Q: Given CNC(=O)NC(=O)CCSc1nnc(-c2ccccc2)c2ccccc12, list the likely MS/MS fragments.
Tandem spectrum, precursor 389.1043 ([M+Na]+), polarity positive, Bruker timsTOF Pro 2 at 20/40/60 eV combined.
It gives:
71.0862 (6), 146.0067 (3), 151.0479 (22), 205.0768 (7), 207.0911 (3), 239.0649 (100), 261.0469 (11), 293.0743 (91), 315.0576 (14), 358.0607 (5), 389.1037 (52)
CCS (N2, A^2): 272.3
